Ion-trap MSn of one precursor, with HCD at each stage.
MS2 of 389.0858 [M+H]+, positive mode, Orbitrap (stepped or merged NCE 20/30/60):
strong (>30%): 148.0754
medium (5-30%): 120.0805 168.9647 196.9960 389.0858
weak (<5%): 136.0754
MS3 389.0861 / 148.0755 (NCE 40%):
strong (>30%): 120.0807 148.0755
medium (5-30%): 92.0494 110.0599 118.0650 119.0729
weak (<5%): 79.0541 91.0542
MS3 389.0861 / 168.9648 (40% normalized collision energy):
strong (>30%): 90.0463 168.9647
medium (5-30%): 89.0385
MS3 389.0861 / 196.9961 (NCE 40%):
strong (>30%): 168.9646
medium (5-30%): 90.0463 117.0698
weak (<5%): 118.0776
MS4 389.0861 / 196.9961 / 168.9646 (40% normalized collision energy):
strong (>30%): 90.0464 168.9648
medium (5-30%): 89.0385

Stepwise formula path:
C19H22BrN2O2+, minus C10H12BrNO gives C9H10NO+
C19H22BrN2O2+, minus C10H12N2O2 gives C9H10Br+, minus C2H4 gives C7H6Br+
Q: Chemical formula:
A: C19H21BrN2O2
Q: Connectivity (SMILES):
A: CC(C)(C(=O)NCc1cc2c([nH]c1=O)CCC2)c1ccccc1Br
